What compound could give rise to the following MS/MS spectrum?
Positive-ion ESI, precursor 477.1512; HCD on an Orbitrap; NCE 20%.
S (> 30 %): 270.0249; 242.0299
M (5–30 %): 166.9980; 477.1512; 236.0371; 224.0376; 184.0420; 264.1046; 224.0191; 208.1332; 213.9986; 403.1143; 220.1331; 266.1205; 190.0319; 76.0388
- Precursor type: [M+H]+
- Formula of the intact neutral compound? C23H28N2O5S2
- Which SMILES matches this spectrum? CCOC(=O)C(CCc1ccccc1)NC1CSC(c2cccs2)CN(CC(=O)O)C1=O
- Name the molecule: Temocapril
